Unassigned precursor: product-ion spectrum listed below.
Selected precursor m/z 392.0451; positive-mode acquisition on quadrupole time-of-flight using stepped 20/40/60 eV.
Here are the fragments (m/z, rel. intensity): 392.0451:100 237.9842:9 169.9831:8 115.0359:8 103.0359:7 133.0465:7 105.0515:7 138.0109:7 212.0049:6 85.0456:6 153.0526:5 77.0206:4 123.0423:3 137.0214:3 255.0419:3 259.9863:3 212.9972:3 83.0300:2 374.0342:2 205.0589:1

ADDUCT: [M+H]+
FRAGMENTS: 237.9842 C9H5ClN3OS+, 212.0049 C8H7ClN3S+, 153.0526 C6H8F3O+, 133.0465 C6H7F2O+, 115.0359 C6H5F2+, 105.0515 C5H7F2+, 103.0359 C5H5F2+, 77.0206 C3H3F2+
FORMULA: C15H13ClF3N3O2S
GROUPS: amide; benzene ring; trifluoromethyl; aryl chloride
SMILES: O=C(Nc1nc(-c2ccccc2Cl)ns1)C1(C(F)(F)F)CCOCC1
